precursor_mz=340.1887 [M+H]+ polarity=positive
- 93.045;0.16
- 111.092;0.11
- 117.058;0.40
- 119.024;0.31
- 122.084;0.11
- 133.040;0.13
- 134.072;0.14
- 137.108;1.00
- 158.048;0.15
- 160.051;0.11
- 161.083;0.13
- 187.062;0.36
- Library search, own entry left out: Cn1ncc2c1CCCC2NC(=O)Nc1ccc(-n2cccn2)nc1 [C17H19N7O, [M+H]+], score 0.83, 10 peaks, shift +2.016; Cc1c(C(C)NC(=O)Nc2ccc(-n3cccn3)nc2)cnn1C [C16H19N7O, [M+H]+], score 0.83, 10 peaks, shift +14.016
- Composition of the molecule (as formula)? C17H21N7O
- Write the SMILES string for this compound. Cc1nn(C)c(C)c1C(C)NC(=O)Nc1ccc(-n2cccn2)nc1
- Instrument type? Bruker timsTOF Pro 2
- Which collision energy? 60 eV
- Collision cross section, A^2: 184.3
